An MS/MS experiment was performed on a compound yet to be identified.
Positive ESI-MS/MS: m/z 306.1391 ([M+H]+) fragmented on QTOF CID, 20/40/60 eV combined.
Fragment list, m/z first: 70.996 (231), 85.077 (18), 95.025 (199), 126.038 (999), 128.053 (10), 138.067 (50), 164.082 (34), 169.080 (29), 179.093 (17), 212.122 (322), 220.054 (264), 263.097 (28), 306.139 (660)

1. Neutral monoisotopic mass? 305.1310
2. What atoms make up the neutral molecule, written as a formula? C14H19N5OS
3. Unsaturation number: 8
4. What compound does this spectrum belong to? 1-[(2-ethyl-1,3-thiazol-4-yl)methyl]-4-(1H-pyrazole-4-carbonyl)piperazine
5. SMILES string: CCc1nc(CN2CCN(C(=O)c3cn[nH]c3)CC2)cs1
